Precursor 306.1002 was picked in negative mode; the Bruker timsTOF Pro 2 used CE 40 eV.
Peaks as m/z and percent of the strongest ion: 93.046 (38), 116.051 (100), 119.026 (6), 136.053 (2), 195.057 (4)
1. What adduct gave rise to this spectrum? [M-H]-
2. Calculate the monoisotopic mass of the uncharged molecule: 307.1069
3. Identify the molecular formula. C16H13N5O2
4. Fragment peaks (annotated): 195.057 C12H7N2O-; 119.026 C6H3N2O-; 93.046 C5H5N2-
5. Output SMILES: c1cc(NC(=O)c2ccccc2-n2cccn2)nc(C(N)=O)c1
